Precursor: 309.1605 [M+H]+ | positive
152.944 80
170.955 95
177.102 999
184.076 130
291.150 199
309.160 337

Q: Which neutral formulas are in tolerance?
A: C13H26Cl2N4 (-0.7 ppm), C16H21FN2O3 (-1.3 ppm), C19H20N2O2 (+2.4 ppm); 15 CHNOPSFCl formulas within 5 ppm
Q: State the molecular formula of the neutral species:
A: C19H20N2O2
Q: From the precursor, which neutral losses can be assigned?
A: H2O (water) to 291.150
Q: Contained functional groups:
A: amide, lactam, benzene ring
Q: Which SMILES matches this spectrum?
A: C1CCN(c2cccc(NC(=O)CCc3ccccc3)c2)C1=O
Q: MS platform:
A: Orbitrap ID-X
Q: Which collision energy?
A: NCE 30
